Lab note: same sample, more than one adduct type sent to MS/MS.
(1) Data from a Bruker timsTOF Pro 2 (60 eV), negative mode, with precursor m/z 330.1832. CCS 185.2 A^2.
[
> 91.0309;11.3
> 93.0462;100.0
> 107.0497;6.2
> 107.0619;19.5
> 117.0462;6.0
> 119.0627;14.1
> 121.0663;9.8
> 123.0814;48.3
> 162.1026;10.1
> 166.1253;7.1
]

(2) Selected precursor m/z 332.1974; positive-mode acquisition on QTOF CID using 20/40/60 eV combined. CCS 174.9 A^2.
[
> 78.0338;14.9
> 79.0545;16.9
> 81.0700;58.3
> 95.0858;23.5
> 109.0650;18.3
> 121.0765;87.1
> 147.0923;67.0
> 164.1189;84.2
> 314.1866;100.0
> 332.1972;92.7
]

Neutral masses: 331.1905 from 330.1832 as [M-H]-; 331.1901 from 332.1974 as [M+H]+.
1. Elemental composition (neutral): C18H25N3O3
2. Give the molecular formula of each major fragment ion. from the [M-H]- precursor, 123.0814 C8H11O-, 119.0627 C7H7N2-, 107.0619 C6H7N2-, 93.0462 C5H5N2-, 91.0309 C5H3N2-
3. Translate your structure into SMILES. N1(c2ccccn2)CCN(C(=O)CC2(CC(=O)O)CCCC2)CC1
4. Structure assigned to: 2-(1-{2-oxo-2-[4-(pyridin-2-yl)piperazin-1-yl]ethyl}cyclopentyl)acetic acid
